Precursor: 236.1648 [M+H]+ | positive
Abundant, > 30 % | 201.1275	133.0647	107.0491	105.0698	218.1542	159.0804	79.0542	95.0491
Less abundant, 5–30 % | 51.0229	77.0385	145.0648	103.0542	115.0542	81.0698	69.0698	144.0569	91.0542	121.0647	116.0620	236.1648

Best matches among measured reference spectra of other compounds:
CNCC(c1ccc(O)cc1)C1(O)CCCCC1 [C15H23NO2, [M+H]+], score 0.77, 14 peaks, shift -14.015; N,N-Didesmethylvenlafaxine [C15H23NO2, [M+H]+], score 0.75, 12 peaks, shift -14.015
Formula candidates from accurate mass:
C14H21NO2 (+1.3 ppm), C7H21N7S (-1.7 ppm), C11H22FNO3 (-3.6 ppm), C9H22ClN5 (+4.9 ppm)
Which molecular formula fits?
C14H21NO2
Fragment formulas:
201.1275 C14H17O+, 133.0647 C9H9O+, 107.0491 C7H7O+
Which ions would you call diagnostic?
77.0385 = phenyl
Candidate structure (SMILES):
NCC(c1ccc(O)cc1)C1(O)CCCCC1
MS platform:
Orbitrap ID-X, MSn scans merged into one pseudo-MS2
Collision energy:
stepped or merged NCE 15/20/40/60
